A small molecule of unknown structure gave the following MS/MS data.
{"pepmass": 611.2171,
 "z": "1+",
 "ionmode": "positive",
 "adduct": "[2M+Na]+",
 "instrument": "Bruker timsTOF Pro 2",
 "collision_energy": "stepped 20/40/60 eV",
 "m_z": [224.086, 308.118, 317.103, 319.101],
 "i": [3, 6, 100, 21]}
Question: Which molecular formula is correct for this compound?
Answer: C15H19ClN2O2
Question: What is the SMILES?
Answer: Cc1ccc(C(=O)N2CCCC(CC(N)=O)C2)c(Cl)c1
